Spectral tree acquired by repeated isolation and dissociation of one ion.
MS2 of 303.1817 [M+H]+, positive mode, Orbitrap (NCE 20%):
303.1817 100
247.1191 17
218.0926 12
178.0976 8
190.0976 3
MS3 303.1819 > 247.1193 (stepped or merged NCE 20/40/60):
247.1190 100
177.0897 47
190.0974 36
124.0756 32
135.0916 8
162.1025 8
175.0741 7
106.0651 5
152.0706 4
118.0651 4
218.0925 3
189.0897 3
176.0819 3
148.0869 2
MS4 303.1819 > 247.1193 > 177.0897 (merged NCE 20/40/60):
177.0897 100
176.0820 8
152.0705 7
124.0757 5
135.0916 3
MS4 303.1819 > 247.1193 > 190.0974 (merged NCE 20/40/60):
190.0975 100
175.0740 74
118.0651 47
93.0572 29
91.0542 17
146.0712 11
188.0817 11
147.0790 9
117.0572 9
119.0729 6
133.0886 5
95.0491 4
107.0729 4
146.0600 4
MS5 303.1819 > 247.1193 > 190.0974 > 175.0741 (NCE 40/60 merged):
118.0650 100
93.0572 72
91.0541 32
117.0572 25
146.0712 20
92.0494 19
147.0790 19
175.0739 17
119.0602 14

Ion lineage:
C16H23N4O2+ -(C4H8)-> C12H15N4O2+ -(C3H4NO)-> C9H11N3O+
C16H23N4O2+ -(C4H8)-> C12H15N4O2+ -(C2H3NO)-> C10H12N3O+ -(CH3)-> C9H9N3O+
Formula: C16H22N4O2
Smiles: Cc1cc(C)c2c(OCC(=O)N3CCC3(C)C)nn(C)c2n1
